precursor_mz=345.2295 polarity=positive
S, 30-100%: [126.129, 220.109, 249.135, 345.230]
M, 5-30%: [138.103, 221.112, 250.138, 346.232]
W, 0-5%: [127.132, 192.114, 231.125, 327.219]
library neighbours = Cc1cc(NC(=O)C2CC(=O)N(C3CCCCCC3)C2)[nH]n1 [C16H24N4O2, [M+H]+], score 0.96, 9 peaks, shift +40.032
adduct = [M+H]+
formula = C19H28N4O2
smiles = Cc1c(C2CC2)n[nH]c1NC(=O)C1CC(=O)N(C2CCCCCC2)C1
instrument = Bruker timsTOF Pro 2
collision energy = 20 eV
ccs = 191.1
